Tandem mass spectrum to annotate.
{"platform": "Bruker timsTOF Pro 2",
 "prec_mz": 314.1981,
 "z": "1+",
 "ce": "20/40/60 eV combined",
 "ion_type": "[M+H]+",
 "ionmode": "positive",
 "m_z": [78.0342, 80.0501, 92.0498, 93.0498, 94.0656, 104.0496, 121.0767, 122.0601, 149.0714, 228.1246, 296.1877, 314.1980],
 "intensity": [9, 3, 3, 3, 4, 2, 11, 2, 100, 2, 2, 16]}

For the [M+H]+ case the neutral comes to 314.1981 - 1.0073 = 313.1908 Da.
The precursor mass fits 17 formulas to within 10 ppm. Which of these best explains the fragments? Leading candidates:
C17H23N5O +1.8 ppm, 98%
C15H28N3O2P -3.5 ppm, 98%
C14H27N5OS -9.0 ppm, 98%
Coverage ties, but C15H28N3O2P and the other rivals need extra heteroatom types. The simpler C17H23N5O is right (+1.8 ppm; RDBE 9).
Explaining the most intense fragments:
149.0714 C8H9N2O+, loss of C9H15N3
121.0767 C7H9N2+, loss of C10H15N3O
92.0498 C6H6N+, loss of C11H18N4O
78.0342 C5H4N+, loss of C12H20N4O
Identified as N-(1-cyclopentyl-5-methyl-1H-pyrazol-4-yl)-2-(dimethylamino)pyridine-3-carboxamide (C17H23N5O); SMILES: Cc1c(NC(=O)c2cccnc2N(C)C)cnn1C1CCCC1
